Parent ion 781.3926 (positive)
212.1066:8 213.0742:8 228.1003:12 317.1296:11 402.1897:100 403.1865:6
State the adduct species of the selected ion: [2M+Na]+
Molecular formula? C21H25N5O2
Determine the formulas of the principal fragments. 402.1897 C21H25N5NaO2+, 213.0742 C9H10N4NaO+
What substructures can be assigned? lactam, secondary amine, benzene ring, pyrazole
Candidate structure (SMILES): Cc1c(-c2cc(CNC(CN3CCCC3=O)c3ccccc3)on2)cnn1C
MS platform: Bruker timsTOF Pro 2
CE: 60 eV
CCS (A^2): 272.8
